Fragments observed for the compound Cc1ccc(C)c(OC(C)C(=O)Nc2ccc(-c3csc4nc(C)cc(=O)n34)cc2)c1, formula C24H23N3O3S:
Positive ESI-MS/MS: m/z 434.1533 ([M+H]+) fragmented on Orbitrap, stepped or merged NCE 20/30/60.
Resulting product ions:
105.0695 20 [C8H9+]
138.0243 20 [C6H6N2S+]
149.0959 62 [C10H13O+]
201.0478 31 [C11H9N2S+]
258.0692 89 [C13H12N3OS+]
270.0698 20 [C14H12N3OS+]
312.0801 100 [C16H14N3O2S+]
434.1544 78 [C24H24N3O3S+]
